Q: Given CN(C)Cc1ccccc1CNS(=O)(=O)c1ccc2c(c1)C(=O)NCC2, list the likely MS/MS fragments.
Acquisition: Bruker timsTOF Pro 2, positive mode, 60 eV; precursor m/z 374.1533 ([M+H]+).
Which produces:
strong (>30%): 118.0655 [C8H8N+]
medium (5-30%): 91.0547 [C7H7+] 105.0704 [C8H9+] 117.0577 [C8H7N+] 146.0606 [C9H8NO+]
weak (<5%): 77.0392 [C6H5+] 79.0546 [C6H7+] 103.0546 [C8H7+] 178.0783
CCS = 181.5
